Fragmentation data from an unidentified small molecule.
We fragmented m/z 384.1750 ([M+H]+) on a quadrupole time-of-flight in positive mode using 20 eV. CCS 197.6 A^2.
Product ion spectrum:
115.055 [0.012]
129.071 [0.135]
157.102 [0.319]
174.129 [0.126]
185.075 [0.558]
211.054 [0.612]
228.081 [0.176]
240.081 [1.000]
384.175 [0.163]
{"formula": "C21H25N3O2S", "smiles": "O=C(Nc1ncc(C2CCOCC2)s1)N1CC2(CCC2)C1c1ccccc1"}
